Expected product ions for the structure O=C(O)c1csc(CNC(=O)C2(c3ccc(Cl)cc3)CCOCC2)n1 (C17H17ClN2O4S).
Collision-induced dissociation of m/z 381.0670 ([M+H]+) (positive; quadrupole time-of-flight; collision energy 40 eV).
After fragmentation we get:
165.047  100 [C10H10Cl+]
125.016  93 [C7H6Cl+]
139.031  58 [C8H8Cl+]
195.057  53 [C11H12ClO+]
151.031  49 [C9H8Cl+]
137.016  40 [C8H6Cl+]
177.047  27 [C11H10Cl+]
130.078  19 [C10H10+]
141.012  16 [C5H5N2OS+]
167.026  15 [C9H8ClO+]
142.078  14 [C11H10+]
129.070  13 [C10H9+]
141.070  7 [C11H9+]
141.996  6 [C5H4NO2S+]
167.063  5 [C10H12Cl+]
159.023  5
115.054  5 [C9H7+]
193.042  5 [C11H10ClO+]
103.054  5 [C8H7+]
116.062  5 [C9H8+]
